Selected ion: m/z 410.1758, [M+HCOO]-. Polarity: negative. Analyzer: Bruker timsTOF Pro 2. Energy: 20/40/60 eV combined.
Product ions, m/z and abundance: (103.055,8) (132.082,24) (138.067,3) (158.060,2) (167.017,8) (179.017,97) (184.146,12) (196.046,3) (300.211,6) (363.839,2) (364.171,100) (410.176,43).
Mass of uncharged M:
365.1773
Precursor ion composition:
C19H28N3O5S-
MS2 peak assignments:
364.171 C18H26N3O3S-, 300.211 C18H26N3O-, 196.046 C9H10NO2S-, 184.146 C9H18N3O-, 179.017 C9H7O2S-, 167.017 C8H7O2S-, 132.082 C9H10N-, 103.055 C8H7-
Propose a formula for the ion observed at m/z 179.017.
C9H7O2S-
Neutral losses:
CH2O2 (formic acid from the adduct) to 364.171
What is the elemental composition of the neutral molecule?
C18H27N3O3S
How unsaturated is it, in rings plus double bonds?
7
Substructures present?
sulfone; tertiary amine; urea; benzene ring
Identify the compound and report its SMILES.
CN1CCCCC(CNC(=O)NCC2CS(=O)(=O)c3ccccc32)C1
